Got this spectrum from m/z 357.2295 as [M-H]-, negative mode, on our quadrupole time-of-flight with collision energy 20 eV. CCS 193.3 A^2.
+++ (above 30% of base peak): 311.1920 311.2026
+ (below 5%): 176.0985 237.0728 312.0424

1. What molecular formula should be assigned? C20H30N4O2
2. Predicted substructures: amide; pyridine; pyrrolidine; pyrazole
3. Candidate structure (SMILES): Cc1nc2c(c(C)c1CCC(=O)N1CCC(CC(C)C)C1)c(=O)[nH]n2C
